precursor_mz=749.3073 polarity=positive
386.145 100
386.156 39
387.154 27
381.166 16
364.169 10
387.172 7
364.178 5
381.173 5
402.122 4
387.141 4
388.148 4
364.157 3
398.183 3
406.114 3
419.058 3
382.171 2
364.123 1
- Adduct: [2M+Na]+
- Suggest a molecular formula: C21H21N3O3
- How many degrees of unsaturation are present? 13
- Which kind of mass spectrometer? Bruker timsTOF Pro 2
- Which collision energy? 40 eV
- CCS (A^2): 271.4
